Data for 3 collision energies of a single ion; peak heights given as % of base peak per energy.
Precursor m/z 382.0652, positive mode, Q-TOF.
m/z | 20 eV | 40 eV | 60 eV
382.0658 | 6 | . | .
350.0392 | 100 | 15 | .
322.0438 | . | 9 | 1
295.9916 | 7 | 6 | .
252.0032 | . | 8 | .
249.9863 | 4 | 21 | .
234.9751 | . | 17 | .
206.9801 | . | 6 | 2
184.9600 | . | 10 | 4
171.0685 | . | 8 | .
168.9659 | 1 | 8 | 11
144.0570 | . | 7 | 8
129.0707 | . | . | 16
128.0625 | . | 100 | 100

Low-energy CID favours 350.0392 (C16H17BrNO3+), whereas high-energy CID favours 128.0625 (C10H8+).
Adduct	[M+H]+
Formula	C17H20BrNO4
Smiles	COC(C(=O)N1CC(C(=O)O)C(c2ccc(Br)cc2)C1)C1CC1
